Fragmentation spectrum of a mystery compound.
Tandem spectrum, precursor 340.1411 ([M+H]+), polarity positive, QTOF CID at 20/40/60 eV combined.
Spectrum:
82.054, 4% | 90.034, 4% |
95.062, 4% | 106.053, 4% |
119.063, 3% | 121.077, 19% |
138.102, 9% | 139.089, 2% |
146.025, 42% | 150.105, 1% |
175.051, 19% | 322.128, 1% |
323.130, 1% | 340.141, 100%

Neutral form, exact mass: 339.1331. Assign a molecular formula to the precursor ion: C17H18N5O3+. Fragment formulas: 175.051 C9H7N2O2+, 146.025 C8H4NO2+, 121.077 C7H9N2+. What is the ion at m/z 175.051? C9H7N2O2+. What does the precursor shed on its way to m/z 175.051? C8H11N3O. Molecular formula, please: C17H17N5O3. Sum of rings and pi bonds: 12. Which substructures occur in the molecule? amide, benzene ring, imidazole, pyrimidine. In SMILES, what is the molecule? O=C(Cn1c(=O)[nH]c2ccccc2c1=O)NC1CCc2nccn2C1.
